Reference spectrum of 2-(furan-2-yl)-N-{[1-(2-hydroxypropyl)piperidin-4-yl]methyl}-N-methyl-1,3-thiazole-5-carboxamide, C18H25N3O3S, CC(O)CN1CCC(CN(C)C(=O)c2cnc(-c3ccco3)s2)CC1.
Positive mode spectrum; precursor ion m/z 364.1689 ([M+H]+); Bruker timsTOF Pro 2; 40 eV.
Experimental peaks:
BIG PEAKS: m/z 150.0017 [C7H4NOS+]	156.1390 [C9H18NO+]	177.9966 [C8H4NO2S+]
MID-SIZE PEAKS: m/z 98.0970 [C6H12N+]	138.1284 [C9H16N+]
SMALL PEAKS: m/z 154.1232 [C9H16NO+]	289.1017 [C15H17N2O2S+]	346.1593 [C18H24N3O2S+]	364.1692 [C18H26N3O3S+]
